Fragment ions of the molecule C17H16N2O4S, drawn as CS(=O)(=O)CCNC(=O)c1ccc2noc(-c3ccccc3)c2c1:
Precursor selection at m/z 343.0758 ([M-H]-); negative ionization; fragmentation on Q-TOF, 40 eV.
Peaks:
      mass     height        Ion
================================
    63.963         39       O2S-
    77.978          5    CH2O2S-
    78.987        100    CH3O2S-
    93.002         42   C2H5O2S-
   153.035         13
   193.054          7
   194.061         19   C13H8NO-
   263.084          3 C16H11N2O2-
Collision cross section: 184.7
